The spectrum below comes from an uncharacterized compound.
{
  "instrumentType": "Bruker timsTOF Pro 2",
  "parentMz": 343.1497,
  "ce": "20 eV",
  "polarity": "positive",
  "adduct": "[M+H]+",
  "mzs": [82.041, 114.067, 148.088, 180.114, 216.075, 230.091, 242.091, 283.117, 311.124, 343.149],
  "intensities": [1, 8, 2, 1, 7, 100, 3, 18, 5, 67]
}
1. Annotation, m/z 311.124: C13H14F3N6+
2. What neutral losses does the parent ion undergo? CH4O (methanol) to 311.124
3. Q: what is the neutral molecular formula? C14H17F3N6O
4. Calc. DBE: 8
5. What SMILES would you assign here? c1cnc(N2CCCCC2c2nc(COC)n[nH]2)nc1C(F)(F)F
